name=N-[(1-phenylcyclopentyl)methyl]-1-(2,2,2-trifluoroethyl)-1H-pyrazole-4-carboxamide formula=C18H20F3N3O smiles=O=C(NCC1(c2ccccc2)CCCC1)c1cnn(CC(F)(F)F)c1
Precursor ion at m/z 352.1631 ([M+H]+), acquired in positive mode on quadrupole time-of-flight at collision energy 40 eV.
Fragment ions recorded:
s > 30 %: 91.0545 [C7H7+] / 177.0278 [C6H4F3N2O+]
m 5–30 %: 151.0481 [C5H6F3N2+] / 194.0541 [C6H7F3N3O+]
w ≤ 5 %: 81.0704 [C6H9+] / 117.0703 [C9H9+]
CCS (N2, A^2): 178.3
